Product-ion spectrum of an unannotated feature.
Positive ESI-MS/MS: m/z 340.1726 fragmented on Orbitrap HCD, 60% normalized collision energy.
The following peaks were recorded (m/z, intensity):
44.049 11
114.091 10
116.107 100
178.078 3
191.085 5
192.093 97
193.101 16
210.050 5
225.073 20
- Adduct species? [M+H]+
- Neutral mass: 339.1657
- Identify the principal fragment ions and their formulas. 225.073 C15H13S+, 192.093 C15H12+, 116.107 C6H14NO+
- State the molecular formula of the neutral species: C21H25NOS
- Enter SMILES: Cc1ccc2c(c1)C(OC1CCN(C)CC1)c1ccccc1CS2
- Identity: 2-methyl-6,11-dihydrodibenzo[b,e]thiepin-11-yl 1-methyl-4-piperidinyl ether
